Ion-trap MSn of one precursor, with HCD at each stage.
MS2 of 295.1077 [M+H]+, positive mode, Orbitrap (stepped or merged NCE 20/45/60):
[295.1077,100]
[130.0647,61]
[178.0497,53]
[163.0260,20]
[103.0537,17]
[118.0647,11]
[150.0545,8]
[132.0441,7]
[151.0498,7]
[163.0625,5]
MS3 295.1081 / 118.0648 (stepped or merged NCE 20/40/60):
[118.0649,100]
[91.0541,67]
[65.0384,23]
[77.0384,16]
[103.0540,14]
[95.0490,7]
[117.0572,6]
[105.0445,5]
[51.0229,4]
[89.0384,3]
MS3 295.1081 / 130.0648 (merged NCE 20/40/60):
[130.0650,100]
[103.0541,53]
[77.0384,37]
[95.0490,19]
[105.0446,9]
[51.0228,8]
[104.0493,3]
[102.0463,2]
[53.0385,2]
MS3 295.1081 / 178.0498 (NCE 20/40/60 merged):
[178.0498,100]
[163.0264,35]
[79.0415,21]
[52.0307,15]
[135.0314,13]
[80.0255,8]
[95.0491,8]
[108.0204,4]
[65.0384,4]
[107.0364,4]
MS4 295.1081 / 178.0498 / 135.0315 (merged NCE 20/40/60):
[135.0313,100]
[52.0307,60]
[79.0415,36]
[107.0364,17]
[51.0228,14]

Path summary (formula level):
C17H15N2O3+, minus C9H7NO3 gives C8H8N+
C17H15N2O3+, minus C8H7NO3 gives C9H8N+
C17H15N2O3+, minus C8H7N gives C9H8NO3+, minus C2H3O gives C7H5NO2+
Q: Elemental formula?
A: C17H14N2O3
Q: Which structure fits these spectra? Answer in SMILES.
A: c12ccccc1CC1C=Nc3cc(O)c(OC)cc3C(=O)N21
